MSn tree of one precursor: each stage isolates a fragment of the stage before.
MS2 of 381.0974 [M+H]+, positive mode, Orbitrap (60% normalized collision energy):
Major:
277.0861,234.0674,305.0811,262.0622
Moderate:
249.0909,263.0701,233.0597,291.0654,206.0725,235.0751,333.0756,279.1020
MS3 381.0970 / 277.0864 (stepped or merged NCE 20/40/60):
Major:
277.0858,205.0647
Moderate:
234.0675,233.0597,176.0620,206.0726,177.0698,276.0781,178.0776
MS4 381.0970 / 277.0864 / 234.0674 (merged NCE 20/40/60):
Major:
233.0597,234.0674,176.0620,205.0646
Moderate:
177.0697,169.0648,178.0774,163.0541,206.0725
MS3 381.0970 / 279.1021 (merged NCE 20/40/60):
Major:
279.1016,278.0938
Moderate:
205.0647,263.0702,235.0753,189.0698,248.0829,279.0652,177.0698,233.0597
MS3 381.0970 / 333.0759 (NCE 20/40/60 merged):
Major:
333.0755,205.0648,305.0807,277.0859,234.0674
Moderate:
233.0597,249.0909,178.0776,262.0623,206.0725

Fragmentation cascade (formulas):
C21H17O7+, minus C3H4O4 gives C18H13O3+, minus C2H3O gives C16H10O2+
C21H17O7+, minus C3H2O4 gives C18H15O3+
C21H17O7+, minus CH4O2 gives C20H13O5+
Q: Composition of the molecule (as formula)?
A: C21H16O7
Q: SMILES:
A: COc1cc2c(O)c3c(c(-c4ccc5c(c4)OCO5)c2cc1OC)C(=O)OC3
Q: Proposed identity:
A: Diphyllin
Q: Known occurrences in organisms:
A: Cleistanthus collinus, Justicia procumbens, Taiwania cryptomerioides and others
